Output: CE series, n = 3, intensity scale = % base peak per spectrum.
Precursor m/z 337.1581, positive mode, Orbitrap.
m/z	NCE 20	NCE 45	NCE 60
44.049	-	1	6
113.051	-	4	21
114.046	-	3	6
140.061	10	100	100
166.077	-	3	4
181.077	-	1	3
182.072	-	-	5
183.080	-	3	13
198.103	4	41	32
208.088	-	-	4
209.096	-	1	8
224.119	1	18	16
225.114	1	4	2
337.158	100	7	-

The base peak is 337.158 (C15H19F2N6O+) when the collision energy is low and 140.061 (C6H7FN3+) when it is high.
1. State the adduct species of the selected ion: [M+H]+
2. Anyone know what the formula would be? C15H18F2N6O
3. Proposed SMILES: CC(C)c1nc(N2CCN(c3ncncc3F)CC2)[nH]c(=O)c1F
